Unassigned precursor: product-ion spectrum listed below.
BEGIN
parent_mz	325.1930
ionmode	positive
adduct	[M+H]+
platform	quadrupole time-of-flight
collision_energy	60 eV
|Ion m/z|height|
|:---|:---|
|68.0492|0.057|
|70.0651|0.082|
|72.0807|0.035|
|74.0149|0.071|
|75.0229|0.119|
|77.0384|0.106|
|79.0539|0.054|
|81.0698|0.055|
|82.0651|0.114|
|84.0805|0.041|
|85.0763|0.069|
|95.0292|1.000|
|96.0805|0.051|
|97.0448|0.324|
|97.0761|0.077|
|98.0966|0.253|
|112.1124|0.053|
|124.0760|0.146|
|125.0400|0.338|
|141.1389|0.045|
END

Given [M+H]+, one obtains M = 325.1930 - 1.0073 = 324.1857 Da.
Mass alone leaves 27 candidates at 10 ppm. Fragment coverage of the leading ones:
C17H25FN2O3 +2.5 ppm, 100%
C17H28N2O2S -4.4 ppm, 89%
C15H22F2N6 -5.2 ppm, 89%
C12H28N4O4S +8.0 ppm, 73%
Highest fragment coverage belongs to C17H25FN2O3, which deviates by +2.5 ppm and has RDBE 6.
Here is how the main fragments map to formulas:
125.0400 C7H6FO+, loss of C10H20N2O2
124.0760 C7H10NO+, loss of C10H16FNO2
98.0966 C6H12N+, loss of C11H14FNO3
97.0448 C6H6F+, loss of C11H20N2O3
95.0292 C6H4F+, loss of C11H22N2O3
82.0651 C5H8N+, loss of C12H18FNO3
75.0229 C6H3+, loss of C11H23FN2O3
Interpreted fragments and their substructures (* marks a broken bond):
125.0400 *COc1cccc(F)c1
97.0448 *c1cccc(F)c1
95.0292 *c1cccc(F)c1
75.0229 *c1cccc(*)c1
Hit: 3-(3-fluorophenoxy)-1-[4-(2-hydroxy-2-methylpropyl)piperazin-1-yl]propan-1-one, C17H25FN2O3, CC(C)(O)CN1CCN(C(=O)CCOc2cccc(F)c2)CC1
